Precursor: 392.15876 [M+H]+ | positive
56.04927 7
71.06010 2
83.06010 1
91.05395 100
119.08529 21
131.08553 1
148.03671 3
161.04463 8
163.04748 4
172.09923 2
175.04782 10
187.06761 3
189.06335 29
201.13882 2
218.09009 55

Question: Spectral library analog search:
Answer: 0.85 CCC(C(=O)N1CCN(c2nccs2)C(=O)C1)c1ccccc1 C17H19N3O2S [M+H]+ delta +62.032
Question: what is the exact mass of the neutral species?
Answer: 391.1508
Question: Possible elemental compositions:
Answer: C16H26ClN3O6 (+1.2 ppm), C20H20F3N3O2 (+1.8 ppm), C10H27ClFN9S2 (+2.9 ppm); 57 CHNOPSFCl formulas within 5 ppm
Question: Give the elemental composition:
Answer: C20H20F3N3O2
Question: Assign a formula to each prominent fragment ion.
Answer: 218.09009 C9H11F3N3+; 189.06335 C8H8F3N2+; 91.05395 C7H7+
Question: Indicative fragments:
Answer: 91.05395 = benzyl/tropylium
Question: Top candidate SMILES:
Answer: CCC(C(=O)N1CCN(c2ccnc(C(F)(F)F)c2)C(=O)C1)c1ccccc1
Question: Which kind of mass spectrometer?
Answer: Orbitrap ID-X
Question: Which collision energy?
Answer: NCE 60
